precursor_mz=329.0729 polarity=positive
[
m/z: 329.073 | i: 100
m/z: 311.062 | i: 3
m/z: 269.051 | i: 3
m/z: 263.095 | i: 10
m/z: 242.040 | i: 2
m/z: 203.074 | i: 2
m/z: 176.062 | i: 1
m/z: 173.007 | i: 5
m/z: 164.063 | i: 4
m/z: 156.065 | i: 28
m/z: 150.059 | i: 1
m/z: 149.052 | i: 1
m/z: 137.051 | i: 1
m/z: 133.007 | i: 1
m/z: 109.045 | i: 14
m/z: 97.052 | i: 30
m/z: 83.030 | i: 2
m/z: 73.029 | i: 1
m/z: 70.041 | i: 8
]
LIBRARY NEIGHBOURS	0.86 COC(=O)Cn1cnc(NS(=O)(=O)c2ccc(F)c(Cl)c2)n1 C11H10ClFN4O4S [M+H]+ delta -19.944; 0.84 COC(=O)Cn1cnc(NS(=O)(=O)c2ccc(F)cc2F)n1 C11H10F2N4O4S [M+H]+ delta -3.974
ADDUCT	[M+H]+
NEUTRAL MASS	328.0642
FORMULA	C12H13FN4O4S
FRAGMENTS	173.007 C7H6FO2S+, 109.045 C7H6F+, 70.041 C2H4N3+
DIAGNOSTIC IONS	109.045 = fluorobenzyl
SMILES	COC(=O)Cn1cnc(NS(=O)(=O)c2cc(C)cc(F)c2)n1
INSTRUMENT	Bruker timsTOF Pro 2
COLLISION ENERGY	20/40/60 eV combined
